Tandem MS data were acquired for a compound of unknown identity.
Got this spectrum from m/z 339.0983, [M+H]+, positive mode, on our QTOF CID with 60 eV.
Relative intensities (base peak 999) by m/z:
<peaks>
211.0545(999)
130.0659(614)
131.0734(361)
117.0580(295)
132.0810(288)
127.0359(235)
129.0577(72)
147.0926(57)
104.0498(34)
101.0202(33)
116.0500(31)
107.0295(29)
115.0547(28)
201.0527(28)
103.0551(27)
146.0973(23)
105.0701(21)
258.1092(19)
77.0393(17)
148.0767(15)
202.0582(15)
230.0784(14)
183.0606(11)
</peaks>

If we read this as [M+H]+, the neutral should be 339.0983 - 1.0073 = 338.0910 Da.
97 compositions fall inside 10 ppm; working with C16H16F2N2O2S (+2.9 ppm; RDBE 9).
Assign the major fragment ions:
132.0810 C9H10N+, loss of C7H7F2NO2S
131.0734 C9H9N+, loss of C7H8F2NO2S
129.0577 C9H7N+, loss of C7H10F2NO2S
127.0359 C7H5F2+, loss of C9H12N2O2S
116.0500 C8H6N+, loss of C8H11F2NO2S
104.0498 C7H6N+, loss of C9H11F2NO2S
Substructure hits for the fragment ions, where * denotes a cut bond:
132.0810 *c1ccc2c(c1)N(*)CCC2
131.0734 *c1ccc2c(c1)N(*)CCC2
129.0577 *c1ccc2c(c1)N(*)CCC2
127.0359 *Cc1cc(F)cc(F)c1
Best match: 1-[(3,5-difluorophenyl)methyl]-1,2,3,4-tetrahydroquinoline-7-sulfonamide (C16H16F2N2O2S), SMILES NS(=O)(=O)c1ccc2c(c1)N(Cc1cc(F)cc(F)c1)CCC2
